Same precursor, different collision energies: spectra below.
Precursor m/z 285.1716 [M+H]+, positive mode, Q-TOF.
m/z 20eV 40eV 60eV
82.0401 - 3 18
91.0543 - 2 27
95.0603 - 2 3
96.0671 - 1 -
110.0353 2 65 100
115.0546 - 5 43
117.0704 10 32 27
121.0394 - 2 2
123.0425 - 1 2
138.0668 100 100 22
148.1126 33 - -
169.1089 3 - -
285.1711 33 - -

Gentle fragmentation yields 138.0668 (C6H8N3O+) as the main ion, while stronger fragmentation makes 110.0353 (C4H4N3O+) the main ion.
Question: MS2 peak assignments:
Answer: 148.1126 C10H14N+, 138.0668 C6H8N3O+, 117.0704 C9H9+, 115.0546 C9H7+, 110.0353 C4H4N3O+, 91.0543 C7H7+, 82.0401 C3H4N3+
Question: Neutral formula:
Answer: C16H20N4O
Question: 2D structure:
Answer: CCn1cc(NC(=O)N(C)C2Cc3ccccc3C2)cn1
